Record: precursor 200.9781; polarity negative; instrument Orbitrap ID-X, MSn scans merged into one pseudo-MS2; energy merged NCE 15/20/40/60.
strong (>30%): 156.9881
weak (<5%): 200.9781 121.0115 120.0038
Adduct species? [M-H]-
Q: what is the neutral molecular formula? C8H7ClO2S
Substructures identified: carboxylic acid; thiophene; aryl chloride
Best-matching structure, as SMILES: O=C(O)c1cc(C2CC2)c(Cl)s1
Name: 5-chloro-4-cyclopropylthiophene-2-carboxylic acid
